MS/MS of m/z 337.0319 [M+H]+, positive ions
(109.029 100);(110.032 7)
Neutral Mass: 336.0238
Candidate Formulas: C14H12N2O4S2 (+2.3 ppm), C19H7ClF2N2 (-5.8 ppm), C13H7F2N4O3P (+6.7 ppm); 120 CHNOPSFCl formulas within 10 ppm
Formula: C14H12N2O4S2
Smiles: Cc1ccc(C(=O)Nc2nc3ccc(S(C)(=O)=O)cc3s2)o1
Instrument: Bruker timsTOF Pro 2
Collision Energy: 40 eV
Ccs: 179.8
